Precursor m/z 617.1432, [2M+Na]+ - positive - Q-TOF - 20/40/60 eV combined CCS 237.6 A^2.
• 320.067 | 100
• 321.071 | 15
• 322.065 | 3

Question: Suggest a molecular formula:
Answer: C14H16ClNO4
